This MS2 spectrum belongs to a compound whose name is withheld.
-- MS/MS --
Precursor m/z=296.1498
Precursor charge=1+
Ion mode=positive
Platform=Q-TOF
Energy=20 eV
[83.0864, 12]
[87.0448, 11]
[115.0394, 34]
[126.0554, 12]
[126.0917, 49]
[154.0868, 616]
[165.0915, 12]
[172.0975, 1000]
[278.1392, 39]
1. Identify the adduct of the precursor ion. [M+H]+
2. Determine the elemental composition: C15H21NO5
3. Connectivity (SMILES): COc1ccccc1OC(C)CNC(=O)C(C)CC(=O)O
4. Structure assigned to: 3-{[2-(2-methoxyphenoxy)propyl]carbamoyl}-3-methylpropanoic acid
